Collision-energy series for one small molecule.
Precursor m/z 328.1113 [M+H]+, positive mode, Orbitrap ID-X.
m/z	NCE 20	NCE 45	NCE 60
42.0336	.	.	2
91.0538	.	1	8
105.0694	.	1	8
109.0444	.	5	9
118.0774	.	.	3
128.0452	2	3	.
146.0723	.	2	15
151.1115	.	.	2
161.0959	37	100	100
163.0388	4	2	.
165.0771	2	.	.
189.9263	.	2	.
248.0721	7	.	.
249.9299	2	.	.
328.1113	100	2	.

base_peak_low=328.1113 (C17H18N3O2S+); base_peak_high=161.0959 (C11H13O+)
Key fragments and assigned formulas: 161.0959 C11H13O+. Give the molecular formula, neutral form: C17H17N3O2S. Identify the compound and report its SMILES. CC(C)(C)c1ccc(C(=O)Nc2nnc(-c3ccco3)s2)cc1. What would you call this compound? 4-tert-butyl-N-[5-(2-furyl)-1,3,4-thiadiazol-2-yl]benzamide.
